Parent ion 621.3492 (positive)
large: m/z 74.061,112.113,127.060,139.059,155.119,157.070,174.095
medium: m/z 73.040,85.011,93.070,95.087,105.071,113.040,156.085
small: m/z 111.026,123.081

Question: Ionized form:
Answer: [2M+H]+
Question: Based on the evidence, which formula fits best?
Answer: C16H26N2O2S
Question: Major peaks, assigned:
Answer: 174.095 C8H16NOS+; 157.070 C8H13OS+; 155.119 C8H15N2O+; 139.059 C8H11S+; 112.113 C7H14N+; 105.071 C8H9+; 95.087 C7H11+; 74.061 C3H8NO+
Question: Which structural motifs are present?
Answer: urea, thioether
Question: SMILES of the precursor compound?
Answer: O=C(NCC1CC=CCC1)NC1CCOC2(CCSC2)C1
Question: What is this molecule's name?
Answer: 1-[(cyclohex-3-en-1-yl)methyl]-3-{6-oxa-2-thiaspiro[4.5]decan-9-yl}urea
Question: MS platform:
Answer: Bruker timsTOF Pro 2
Question: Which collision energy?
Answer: 60 eV
Question: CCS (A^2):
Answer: 256.9
